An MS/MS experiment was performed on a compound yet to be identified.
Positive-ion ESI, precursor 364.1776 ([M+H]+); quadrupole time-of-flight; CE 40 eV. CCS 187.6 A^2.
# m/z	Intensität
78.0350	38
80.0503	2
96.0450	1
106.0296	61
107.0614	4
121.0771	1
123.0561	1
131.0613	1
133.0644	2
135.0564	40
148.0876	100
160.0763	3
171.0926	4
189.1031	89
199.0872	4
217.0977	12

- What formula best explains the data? C20H21N5O2
- Structural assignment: Cc1n[nH]c2cc(NC(=O)C3CCN(C(=O)c4ccccn4)CC3)ccc12
